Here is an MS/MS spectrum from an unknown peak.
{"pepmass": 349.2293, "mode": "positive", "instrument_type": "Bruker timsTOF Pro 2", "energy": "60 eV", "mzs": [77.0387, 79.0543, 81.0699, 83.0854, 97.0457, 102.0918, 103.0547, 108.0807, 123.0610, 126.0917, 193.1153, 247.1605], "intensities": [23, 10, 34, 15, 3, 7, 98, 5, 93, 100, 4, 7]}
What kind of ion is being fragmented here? [M+H]+. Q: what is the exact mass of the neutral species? 348.2213. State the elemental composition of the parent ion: C20H30FN2O2+. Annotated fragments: 126.0917 C7H12NO+; 123.0610 C8H8F+; 103.0547 C8H7+; 81.0699 C6H9+; 77.0387 C6H5+. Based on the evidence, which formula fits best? C20H29FN2O2. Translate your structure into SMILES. CC(C)(C)C(=O)NC1CCC(C(=O)NCCc2cccc(F)c2)CC1.
